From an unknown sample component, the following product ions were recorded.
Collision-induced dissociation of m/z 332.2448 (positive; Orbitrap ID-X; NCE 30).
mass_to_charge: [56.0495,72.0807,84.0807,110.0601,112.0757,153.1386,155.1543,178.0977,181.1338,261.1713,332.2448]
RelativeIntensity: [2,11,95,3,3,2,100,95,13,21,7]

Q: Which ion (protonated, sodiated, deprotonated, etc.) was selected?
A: [M+H]+
Q: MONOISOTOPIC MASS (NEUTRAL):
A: 331.2372
Q: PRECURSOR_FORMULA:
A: C18H30N5O+
Q: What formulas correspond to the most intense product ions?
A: 261.1713 C14H21N4O+; 181.1338 C10H17N2O+; 178.0977 C9H12N3O+; 155.1543 C9H19N2+; 84.0807 C5H10N+
Q: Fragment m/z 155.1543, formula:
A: C9H19N2+
Q: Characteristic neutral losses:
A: C4H9N (pyrrolidine) to 261.1713
Q: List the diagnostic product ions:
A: 84.0807 = tetrahydropyridinium (piperidine type)
Q: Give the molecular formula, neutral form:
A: C18H29N5O
Q: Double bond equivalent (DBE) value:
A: 7
Q: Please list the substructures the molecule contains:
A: tertiary amine; urea; piperidine; pyrrolidine; pyrimidine
Q: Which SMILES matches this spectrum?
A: CC(C)(C)c1ncc(NC(=O)N2CCCC(N3CCCC3)C2)cn1
